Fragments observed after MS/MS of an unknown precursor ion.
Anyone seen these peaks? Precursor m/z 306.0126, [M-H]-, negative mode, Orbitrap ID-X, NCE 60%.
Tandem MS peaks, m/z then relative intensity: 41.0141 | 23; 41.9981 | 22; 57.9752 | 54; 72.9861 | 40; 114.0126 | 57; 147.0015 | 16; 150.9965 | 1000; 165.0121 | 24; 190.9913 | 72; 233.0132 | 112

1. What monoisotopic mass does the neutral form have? 307.0198
2. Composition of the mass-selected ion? C11H8N5O2S2-
3. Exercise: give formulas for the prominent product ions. 190.9913 C8H3N2O2S-, 150.9965 C6H3N2OS-, 114.0126 C3H4N3S-
4. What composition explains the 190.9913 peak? C8H3N2O2S-
5. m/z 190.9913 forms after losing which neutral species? C3H5N3S
6. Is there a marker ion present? 41.9981 = cyanate
7. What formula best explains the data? C11H9N5O2S2
8. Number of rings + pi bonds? 10
9. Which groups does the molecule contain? amide, thiophene, pyrimidine
10. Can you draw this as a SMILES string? Cc1nnc(NC(=O)Cn2cnc3sccc3c2=O)s1
